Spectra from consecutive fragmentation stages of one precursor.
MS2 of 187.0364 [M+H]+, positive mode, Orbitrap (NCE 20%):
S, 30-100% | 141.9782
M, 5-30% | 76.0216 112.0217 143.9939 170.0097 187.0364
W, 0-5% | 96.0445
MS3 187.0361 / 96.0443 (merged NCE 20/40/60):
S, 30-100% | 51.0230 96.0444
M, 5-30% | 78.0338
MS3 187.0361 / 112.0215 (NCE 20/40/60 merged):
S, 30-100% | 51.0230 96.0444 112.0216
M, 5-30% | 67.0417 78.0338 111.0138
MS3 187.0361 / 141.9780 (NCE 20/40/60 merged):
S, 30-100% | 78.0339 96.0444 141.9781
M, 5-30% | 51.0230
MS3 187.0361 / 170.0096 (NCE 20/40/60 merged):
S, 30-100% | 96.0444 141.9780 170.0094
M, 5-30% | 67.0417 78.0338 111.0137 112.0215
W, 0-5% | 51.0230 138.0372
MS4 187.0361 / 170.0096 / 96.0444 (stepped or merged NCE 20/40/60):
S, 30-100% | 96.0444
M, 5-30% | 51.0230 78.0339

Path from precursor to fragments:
C7H11N2S2+, minus C2H5NS gives C5H6NS+
C7H11N2S2+, minus C2H7N gives C5H4NS2+
C7H11N2S2+, minus H3N gives C7H8NS2+
{"formula": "C7H10N2S2", "smiles": "NCCSSc1ccccn1"}
